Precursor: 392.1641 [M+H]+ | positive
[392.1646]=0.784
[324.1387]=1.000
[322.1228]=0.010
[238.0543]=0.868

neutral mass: 391.1566
formula: C19H25N3O4S
smiles: c1c(S(=O)(=O)NC2CC2)ccc(C)c1C(=O)N1CCN(C(=O)C2CC2)CC1
name: 3-(4-cyclopropanecarbonylpiperazine-1-carbonyl)-N-cyclopropyl-4-methylbenzene-1-sulfonamide
instrument: Bruker timsTOF Pro 2
collision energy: 20 eV
ccs: 184.7
